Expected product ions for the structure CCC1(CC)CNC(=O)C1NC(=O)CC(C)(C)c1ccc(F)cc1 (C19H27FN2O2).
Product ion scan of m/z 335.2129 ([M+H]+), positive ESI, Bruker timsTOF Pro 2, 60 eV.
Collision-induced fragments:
peak_mz=83.029 | height=4,
peak_mz=97.045 | height=2 | id=C6H6F+,
peak_mz=100.112 | height=90 | id=C6H14N+,
peak_mz=109.045 | height=100 | id=C7H6F+,
peak_mz=111.092 | height=4 | id=C6H11N2+,
peak_mz=137.076 | height=29 | id=C9H10F+,
peak_mz=140.107 | height=3 | id=C8H14NO+
